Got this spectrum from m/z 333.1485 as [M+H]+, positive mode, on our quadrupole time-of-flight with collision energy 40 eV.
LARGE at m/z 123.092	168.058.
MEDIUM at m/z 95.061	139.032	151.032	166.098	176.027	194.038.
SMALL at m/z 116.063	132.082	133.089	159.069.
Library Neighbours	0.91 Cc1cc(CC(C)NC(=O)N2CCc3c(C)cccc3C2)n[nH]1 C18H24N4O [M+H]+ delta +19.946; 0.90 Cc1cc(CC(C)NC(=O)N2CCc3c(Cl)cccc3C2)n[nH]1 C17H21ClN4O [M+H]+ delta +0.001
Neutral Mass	332.1404
Candidate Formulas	C13H22FN4O3P (-0.4 ppm), C15H20N6OS (-2.1 ppm), C17H21ClN4O (+2.5 ppm); 58 CHNOPSFCl formulas within 10 ppm
Formula	C17H21ClN4O
Groups	urea, benzene ring, pyrazole, aryl chloride
Smiles	Cc1cc(CC(C)NC(=O)N2CCc3ccc(Cl)cc3C2)n[nH]1
Name	7-chloro-N-[1-(5-methyl-1H-pyrazol-3-yl)propan-2-yl]-1,2,3,4-tetrahydroisoquinoline-2-carboxamide
